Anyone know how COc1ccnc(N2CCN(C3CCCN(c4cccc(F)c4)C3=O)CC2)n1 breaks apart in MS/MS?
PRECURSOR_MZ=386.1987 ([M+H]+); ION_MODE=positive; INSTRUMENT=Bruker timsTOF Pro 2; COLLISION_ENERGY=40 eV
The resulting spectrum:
m/z 247.1560: 54
m/z 235.1246: 45
m/z 205.1139: 66
m/z 180.1110: 27
m/z 179.0952: 108
m/z 178.0978: 429
m/z 164.0874: 750
m/z 152.0824: 1000
m/z 126.0666: 20
m/z 124.0873: 26
m/z 109.0401: 36
m/z 95.0611: 38
Ion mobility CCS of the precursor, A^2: 196.6
